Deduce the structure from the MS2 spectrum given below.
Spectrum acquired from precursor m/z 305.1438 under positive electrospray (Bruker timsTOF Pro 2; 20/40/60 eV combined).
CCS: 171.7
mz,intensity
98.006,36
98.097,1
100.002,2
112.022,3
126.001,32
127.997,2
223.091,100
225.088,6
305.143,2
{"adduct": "[M+H]+", "fragments": "223.091 C11H15N2OS+; 126.001 C5H4NOS+; 98.006 C4H4NS+", "formula": "C15H20N4OS", "rdbe": "8", "groups": "amide, piperidine, pyrazole, thiazole", "smiles": "Cc1cnn(CC2CCCCN2C(=O)c2cnc(C)s2)c1", "name": "1-(2-methyl-1,3-thiazole-5-carbonyl)-2-[(4-methyl-1H-pyrazol-1-yl)methyl]piperidine"}
